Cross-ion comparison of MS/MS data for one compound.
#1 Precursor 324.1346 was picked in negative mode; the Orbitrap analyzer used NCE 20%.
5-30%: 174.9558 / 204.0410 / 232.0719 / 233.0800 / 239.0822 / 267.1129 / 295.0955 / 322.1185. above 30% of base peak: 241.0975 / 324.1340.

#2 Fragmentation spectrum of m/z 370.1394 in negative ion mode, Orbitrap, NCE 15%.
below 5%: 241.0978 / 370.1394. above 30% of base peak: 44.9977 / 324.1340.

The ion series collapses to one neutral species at 325.1419 from 324.1346 as [M-H]-, 325.1412 from 370.1394 as [M+HCOO]-.
Question: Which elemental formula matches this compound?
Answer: C18H19N3O3
Question: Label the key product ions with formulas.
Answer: from the [M+HCOO]- precursor, 324.1340 C18H18N3O3-
Question: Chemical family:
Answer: Pyridines and derivatives / Pyridinecarboxylic acids and derivatives
Question: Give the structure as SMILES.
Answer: CNC(=O)c1cc(C(=O)NC2CC2)cn(Cc2ccccc2)c1=O
